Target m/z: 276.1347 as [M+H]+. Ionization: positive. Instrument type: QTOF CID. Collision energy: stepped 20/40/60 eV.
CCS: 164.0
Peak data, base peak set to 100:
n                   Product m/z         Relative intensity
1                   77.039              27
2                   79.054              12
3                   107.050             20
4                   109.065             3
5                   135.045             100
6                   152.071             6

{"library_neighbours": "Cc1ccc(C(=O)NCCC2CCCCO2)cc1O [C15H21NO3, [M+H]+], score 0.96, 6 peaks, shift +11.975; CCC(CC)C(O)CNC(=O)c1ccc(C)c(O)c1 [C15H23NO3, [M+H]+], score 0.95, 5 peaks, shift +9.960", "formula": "C14H17N3O3", "fragments": "152.071 C8H10NO2+; 135.045 C8H7O2+; 107.050 C7H7O+; 79.054 C6H7+; 77.039 C6H5+", "smiles": "Cc1nc(C(C)(C)NC(=O)c2ccc(C)c(O)c2)no1"}
